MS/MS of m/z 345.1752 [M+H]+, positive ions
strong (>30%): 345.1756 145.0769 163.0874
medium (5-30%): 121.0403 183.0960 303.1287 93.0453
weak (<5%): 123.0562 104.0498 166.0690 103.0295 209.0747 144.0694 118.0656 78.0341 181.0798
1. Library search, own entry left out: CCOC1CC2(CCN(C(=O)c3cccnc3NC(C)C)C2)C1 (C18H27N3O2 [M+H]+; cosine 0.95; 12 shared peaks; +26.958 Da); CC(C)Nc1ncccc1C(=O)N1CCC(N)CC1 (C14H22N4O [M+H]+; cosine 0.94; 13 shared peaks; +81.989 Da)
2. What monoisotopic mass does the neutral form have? 344.1671
3. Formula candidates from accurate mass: C19H30Cl2O (+1.6 ppm), C18H24N4OS (+2.4 ppm), C17H29ClN2OS (-2.9 ppm), C15H22F2N4O3 (+5.6 ppm), C17H23F3N2O2 (-9.4 ppm); 49 CHNOPSFCl formulas within 10 ppm
4. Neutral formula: C18H24N4OS
5. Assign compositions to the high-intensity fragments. 163.0874 C9H11N2O+; 145.0769 C9H9N2+; 121.0403 C6H5N2O+
6. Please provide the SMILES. Cc1csc(C2CCN(C(=O)c3cccnc3NC(C)C)CC2)n1
7. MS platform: Bruker timsTOF Pro 2
8. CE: 20/40/60 eV combined
9. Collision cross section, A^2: 189.5
